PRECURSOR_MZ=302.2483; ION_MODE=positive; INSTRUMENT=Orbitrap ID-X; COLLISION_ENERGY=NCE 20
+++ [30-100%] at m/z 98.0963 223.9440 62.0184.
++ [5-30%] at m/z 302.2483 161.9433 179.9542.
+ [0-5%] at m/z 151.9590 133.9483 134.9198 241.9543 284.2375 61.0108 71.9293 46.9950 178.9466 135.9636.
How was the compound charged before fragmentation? [M+H]+
Calc. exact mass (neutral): 301.2406
Precursor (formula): C20H32NO+
What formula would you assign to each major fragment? 98.0963 C6H12N+
Fragment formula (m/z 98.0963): C6H12N+
Loss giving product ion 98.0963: C14H20O
Provide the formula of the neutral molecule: C20H31NO
IHD? 6
What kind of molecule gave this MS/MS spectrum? Amines
Substructures: alcohol, tertiary amine, benzene ring, piperidine
SMILES: OC(CCN1CCCCC1)(c1ccccc1)C1CCCCC1
What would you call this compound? trihexyphenidyl
